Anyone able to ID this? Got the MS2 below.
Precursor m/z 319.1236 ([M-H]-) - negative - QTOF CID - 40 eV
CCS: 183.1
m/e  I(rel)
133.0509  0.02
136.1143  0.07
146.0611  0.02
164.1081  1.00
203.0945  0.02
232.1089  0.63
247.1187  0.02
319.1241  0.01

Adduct [M-H]- -> M = 319.1236 + 1.0073 = 320.1309 Da
Taking C15H20N4O2S from the 48 candidates at 10 ppm (+0.6 ppm error, RDBE 8).
Peak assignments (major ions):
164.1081 C10H14NO-, loss of C5H5N3OS
136.1143 C9H14N-, loss of C6H5N3O2S
Spectrum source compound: c1coc(C2CC(C)CCN2C(=O)Nc2nnc(CC)s2)c1, C15H20N4O2S.
